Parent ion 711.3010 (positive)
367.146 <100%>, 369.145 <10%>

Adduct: [2M+Na]+
From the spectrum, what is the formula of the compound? C19H24N2O2S
How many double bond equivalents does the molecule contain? 9
MS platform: Bruker timsTOF Pro 2
Which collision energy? 20 eV
Collision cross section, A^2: 253.1
